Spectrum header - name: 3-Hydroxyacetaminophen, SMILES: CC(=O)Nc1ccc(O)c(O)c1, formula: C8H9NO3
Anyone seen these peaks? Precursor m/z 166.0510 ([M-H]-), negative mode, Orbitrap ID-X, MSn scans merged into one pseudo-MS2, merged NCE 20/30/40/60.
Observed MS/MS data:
40.0190[87], 41.0031[30], 41.9983[28], 78.0347[38], 94.0297[42], 106.0297[38], 122.0246[75], 123.0324[362], 124.0402[1000], 166.0509[638]
